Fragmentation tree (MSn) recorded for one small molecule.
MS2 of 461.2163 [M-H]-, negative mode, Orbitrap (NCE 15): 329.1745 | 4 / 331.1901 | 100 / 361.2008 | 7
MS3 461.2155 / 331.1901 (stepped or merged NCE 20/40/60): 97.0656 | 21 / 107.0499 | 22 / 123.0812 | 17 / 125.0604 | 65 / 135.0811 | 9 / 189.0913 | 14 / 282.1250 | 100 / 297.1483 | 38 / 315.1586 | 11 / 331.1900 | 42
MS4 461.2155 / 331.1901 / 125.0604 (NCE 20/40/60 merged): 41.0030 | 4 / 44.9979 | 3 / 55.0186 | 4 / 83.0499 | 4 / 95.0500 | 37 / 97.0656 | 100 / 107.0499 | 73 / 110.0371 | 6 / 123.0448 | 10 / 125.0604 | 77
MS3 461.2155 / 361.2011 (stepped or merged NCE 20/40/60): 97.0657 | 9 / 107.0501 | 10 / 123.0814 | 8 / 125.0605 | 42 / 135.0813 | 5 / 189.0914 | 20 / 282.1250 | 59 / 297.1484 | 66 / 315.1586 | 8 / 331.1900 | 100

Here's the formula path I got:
C25H33O8-, minus C5H6O4 gives C20H27O4-, minus C13H18O2 gives C7H9O2-
C25H33O8-, minus C4H4O3 gives C21H29O5-
{"formula": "C25H34O8", "smiles": "CC12CCC(=O)C=C1CCC1C2C(O)CC2(C)C1CCC2(O)C(=O)COC(=O)CCC(=O)O", "name": "hydrocortisone hemisuccinate"}
